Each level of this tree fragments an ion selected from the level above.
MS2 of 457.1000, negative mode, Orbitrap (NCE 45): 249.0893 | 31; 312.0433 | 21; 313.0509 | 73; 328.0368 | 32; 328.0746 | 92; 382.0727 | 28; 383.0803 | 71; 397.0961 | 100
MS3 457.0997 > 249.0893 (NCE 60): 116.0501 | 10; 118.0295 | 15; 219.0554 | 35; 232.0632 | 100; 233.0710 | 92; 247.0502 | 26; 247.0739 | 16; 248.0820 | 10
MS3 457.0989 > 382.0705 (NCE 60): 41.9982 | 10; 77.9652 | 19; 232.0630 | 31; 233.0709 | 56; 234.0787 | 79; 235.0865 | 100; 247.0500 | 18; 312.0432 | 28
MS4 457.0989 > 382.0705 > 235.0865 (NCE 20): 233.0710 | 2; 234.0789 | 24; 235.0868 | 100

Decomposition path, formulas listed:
C21H21N4O4S2- -(C2H5NO2)-> C19H16N3O2S2- -(C4H5NOS2)-> C15H11N2O-
{"adduct": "[M-H]-", "formula": "C21H22N4O4S2", "class": "Organoheterocyclic compounds > Quinolines and derivatives > Quinoline carboxamides", "smiles": "COc1cccc2c(Nc3ccc(S(N)(=O)=O)cc3)cc(C(=O)N3CCSCC3)nc12", "name": "4-{[8-METHOXY-2-(THIOMORPHOLINE-4-CARBONYL)QUINOLIN-4-YL]AMINO}BENZENE-1-SULFONAMIDE"}
